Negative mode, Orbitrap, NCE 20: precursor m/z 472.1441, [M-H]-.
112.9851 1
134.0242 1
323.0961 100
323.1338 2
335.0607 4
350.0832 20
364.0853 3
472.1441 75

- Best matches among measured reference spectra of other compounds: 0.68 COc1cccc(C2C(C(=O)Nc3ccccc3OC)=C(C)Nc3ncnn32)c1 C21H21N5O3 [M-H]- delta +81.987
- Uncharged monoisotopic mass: 473.1522
- Formulas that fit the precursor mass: C14H23ClF3N9O4 (0.0 ppm), C14H29Cl2F4N7S (-1.0 ppm), C25H23N5O3S (-1.7 ppm); 142 CHNOPSFCl formulas within 5 ppm
- Formula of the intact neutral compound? C25H23N5O3S
- Exercise: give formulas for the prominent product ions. 335.0607 C17H11N4O2S-; 323.0961 C17H15N4OS-
- What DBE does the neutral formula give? 17
- Inferred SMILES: COc1ccc(NC(=O)C2=C(C)Nc3nc(-c4cccs4)nn3C2c2ccccc2OC)cc1
